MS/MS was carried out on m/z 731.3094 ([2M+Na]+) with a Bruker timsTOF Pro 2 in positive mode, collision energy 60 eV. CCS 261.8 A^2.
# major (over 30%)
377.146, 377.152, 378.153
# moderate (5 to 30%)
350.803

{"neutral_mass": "354.1604", "formula": "C18H19FN6O", "precursor_ion": "C36H38F2N12NaO2+", "rdbe": "12"}
